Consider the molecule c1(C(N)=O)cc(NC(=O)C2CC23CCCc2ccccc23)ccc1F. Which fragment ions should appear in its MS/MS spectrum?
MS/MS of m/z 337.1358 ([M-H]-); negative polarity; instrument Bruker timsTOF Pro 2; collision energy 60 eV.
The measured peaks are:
- low abundance [<5%]: 155.085
- less abundant [5-30%]: 153.047 [C7H6FN2O-]
- abundant [>30%]: 90.034 [C6H4N-] 110.041 [C6H5FN-]
CCS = 185.9
